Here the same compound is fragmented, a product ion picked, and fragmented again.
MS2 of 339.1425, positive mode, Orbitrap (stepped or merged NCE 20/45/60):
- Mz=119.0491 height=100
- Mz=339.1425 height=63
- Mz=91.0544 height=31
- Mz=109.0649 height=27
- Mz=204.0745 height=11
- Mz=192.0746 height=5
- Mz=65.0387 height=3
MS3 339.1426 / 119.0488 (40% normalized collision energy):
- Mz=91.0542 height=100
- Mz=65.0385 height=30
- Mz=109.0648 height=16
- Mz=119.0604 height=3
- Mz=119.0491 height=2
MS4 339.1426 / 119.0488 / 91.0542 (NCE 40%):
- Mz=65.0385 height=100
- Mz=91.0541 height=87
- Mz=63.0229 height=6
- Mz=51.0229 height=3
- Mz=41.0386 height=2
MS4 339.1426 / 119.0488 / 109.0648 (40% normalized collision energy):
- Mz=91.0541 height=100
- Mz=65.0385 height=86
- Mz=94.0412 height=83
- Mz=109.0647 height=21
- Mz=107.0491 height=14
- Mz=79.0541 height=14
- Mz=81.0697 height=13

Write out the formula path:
C16H18F3N4O+, minus C8H11F3N4 gives C8H7O+, minus CO gives C7H7+
1. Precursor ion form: [M+H]+
2. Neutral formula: C16H17F3N4O
3. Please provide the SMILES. Cc1cccc(C(=O)NCc2nnc3n2CCC(C(F)(F)F)C3)c1
